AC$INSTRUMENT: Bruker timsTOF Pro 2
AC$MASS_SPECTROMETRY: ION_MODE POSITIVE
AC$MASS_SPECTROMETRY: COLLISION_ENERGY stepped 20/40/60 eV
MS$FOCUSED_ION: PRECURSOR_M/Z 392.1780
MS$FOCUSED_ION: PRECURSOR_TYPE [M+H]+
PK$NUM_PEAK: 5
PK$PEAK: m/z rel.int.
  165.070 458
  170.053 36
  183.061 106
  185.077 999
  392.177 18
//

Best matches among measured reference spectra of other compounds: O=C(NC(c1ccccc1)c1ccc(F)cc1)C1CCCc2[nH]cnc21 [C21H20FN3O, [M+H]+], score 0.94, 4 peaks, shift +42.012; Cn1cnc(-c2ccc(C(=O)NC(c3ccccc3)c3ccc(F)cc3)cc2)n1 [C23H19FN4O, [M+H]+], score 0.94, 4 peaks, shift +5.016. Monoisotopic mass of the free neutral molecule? 391.1696. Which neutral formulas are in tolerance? C23H22FN3O2 (+2.9 ppm), C13H29NO12 (+4.5 ppm), C18H31ClNO4P (+7.2 ppm), C17H27F2N3O3S (-8.7 ppm); 98 CHNOPSFCl formulas within 10 ppm. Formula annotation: C23H22FN3O2. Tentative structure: c1ccccc1C(NC(=O)c1cc(N2CCOCC2)ccn1)c1ccc(F)cc1.
